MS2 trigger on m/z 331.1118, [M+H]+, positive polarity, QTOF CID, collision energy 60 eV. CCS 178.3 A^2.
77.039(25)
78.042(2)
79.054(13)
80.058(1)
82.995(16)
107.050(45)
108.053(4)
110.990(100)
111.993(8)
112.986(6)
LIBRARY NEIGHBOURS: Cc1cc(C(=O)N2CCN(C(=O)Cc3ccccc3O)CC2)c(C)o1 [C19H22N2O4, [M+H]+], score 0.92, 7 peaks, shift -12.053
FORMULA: C17H18N2O3S
FRAGMENTS: 110.990 C5H3OS+; 107.050 C7H7O+; 82.995 C4H3S+; 79.054 C6H7+; 77.039 C6H5+
DIAGNOSTIC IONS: 77.039 = phenyl
SMILES: O=C(Cc1ccccc1O)N1CCN(C(=O)c2ccsc2)CC1
